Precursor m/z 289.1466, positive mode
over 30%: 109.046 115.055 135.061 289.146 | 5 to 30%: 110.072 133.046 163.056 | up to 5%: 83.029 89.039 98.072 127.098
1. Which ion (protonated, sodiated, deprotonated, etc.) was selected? [M+H]+
2. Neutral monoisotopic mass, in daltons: 288.1386
3. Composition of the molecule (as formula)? C15H17FN4O
4. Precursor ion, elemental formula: C15H18FN4O+
5. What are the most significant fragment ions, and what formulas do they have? 135.061 C9H8F+; 133.046 C9H6F+; 109.046 C7H6F+
6. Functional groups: amide, benzene ring, aryl fluoride
7. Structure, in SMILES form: Cc1nnc(CNC(=O)C2(c3ccccc3F)CC2)n1C
8. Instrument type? Bruker timsTOF Pro 2
9. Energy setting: stepped 20/40/60 eV
10. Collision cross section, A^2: 167.4
